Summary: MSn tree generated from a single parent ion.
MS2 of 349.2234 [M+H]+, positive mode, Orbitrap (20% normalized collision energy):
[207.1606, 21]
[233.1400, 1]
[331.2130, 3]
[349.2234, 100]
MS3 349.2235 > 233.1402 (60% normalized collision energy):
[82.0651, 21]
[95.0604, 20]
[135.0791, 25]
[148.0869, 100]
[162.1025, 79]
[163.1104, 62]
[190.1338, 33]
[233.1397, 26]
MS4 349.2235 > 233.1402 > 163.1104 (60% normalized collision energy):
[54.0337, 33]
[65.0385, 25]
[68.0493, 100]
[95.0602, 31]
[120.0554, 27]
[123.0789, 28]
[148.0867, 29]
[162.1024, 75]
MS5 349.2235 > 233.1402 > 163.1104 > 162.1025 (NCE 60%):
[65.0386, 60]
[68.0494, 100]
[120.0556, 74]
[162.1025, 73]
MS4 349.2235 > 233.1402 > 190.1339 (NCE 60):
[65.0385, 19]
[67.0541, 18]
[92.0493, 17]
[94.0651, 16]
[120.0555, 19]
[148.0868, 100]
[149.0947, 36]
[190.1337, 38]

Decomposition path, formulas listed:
C18H29N4O3+ -(C6H12O2)-> C12H17N4O+ -(C3H4NO)-> C9H13N3+ -(H)-> C9H12N3+
C18H29N4O3+ -(C6H12O2)-> C12H17N4O+ -(CHNO)-> C11H16N3+
FORMULA	C18H28N4O3
SMILES	O=C(C(O)C1CCOCC1)N1CCC(c2nnc3n2CCCC3)CC1
NAME	2-hydroxy-2-(oxan-4-yl)-1-(4-{5H,6H,7H,8H-[1,2,4]triazolo[4,3-a]pyridin-3-yl}piperidin-1-yl)ethan-1-one
